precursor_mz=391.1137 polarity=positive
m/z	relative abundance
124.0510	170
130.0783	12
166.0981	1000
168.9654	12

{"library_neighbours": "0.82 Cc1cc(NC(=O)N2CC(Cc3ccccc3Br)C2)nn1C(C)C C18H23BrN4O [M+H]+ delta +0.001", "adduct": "[M+H]+", "formula": "C18H23BrN4O", "smiles": "CCCc1cc(NC(=O)N2CC(Cc3ccccc3Br)C2)n(C)n1", "instrument": "Bruker timsTOF Pro 2", "collision_energy": "40 eV", "ccs": "193.6"}
